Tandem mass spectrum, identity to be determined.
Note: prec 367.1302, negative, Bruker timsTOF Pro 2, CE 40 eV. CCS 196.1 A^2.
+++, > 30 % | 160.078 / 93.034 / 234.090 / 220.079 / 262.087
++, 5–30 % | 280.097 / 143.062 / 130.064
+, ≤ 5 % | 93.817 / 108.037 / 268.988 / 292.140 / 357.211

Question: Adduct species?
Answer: [M+HCOO]-
Question: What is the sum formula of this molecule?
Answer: C19H18N2O3
Question: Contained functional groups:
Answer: amide; alcohol; nitrile; benzene ring; pyrrolidine
Question: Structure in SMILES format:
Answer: N#CCC1(O)CCN(C(=O)c2ccccc2Oc2ccccc2)C1
